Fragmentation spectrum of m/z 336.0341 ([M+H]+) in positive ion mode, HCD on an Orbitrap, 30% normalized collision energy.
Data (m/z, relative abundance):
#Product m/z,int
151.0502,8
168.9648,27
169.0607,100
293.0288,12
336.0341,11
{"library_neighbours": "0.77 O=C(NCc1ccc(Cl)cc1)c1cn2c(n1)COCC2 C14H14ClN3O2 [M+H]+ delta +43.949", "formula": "C14H14BrN3O2", "precursor_ion": "C14H15BrN3O2+", "smiles": "O=C(NCc1cccc(Br)c1)c1cn2c(n1)COCC2", "name": "N-[(3-BROMOPHENYL)METHYL]-5H,6H,8H-IMIDAZO[2,1-C][1,4]OXAZINE-2-CARBOXAMIDE"}
